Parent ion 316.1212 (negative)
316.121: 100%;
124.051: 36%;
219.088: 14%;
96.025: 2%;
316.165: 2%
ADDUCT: [M-H]-
CANDIDATE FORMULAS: C15H24FNOS2 (+0.4 ppm), C15H16FN5O2 (-1.0 ppm), C7H18ClF2N9O (-1.9 ppm), C18H15N5O (+2.6 ppm), C17H20ClN3O (-3.2 ppm); 23 CHNOPSFCl formulas within 5 ppm
FORMULA: C15H16FN5O2
PRECURSOR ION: C15H15FN5O2-
SMILES: CC(=O)Nc1cnn(C2CCN(C(=O)c3ccncc3F)C2)c1
NAME: N-{1-[1-(3-fluoropyridine-4-carbonyl)pyrrolidin-3-yl]-1H-pyrazol-4-yl}acetamide
INSTRUMENT: Orbitrap ID-X
COLLISION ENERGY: NCE 20%
